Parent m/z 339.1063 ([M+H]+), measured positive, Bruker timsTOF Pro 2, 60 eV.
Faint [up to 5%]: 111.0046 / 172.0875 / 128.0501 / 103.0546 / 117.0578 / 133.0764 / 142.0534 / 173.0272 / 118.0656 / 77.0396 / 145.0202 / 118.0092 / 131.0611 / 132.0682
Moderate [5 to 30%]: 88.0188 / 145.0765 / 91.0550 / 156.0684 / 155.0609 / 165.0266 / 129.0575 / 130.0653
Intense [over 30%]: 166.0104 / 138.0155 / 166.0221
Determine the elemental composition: C18H12F2N4O. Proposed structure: Cc1ccccc1-n1nccc1NC(=O)c1c(F)cc(C#N)cc1F.
